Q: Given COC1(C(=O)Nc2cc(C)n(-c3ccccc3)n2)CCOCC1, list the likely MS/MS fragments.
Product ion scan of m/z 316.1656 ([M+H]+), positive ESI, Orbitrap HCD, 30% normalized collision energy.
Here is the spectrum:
**intense** 186.1028
**moderate** 254.1292 284.1400 256.1448 200.0821 266.1292 174.1029
**faint** 115.0755 238.1345 226.1344 99.0441 316.1660
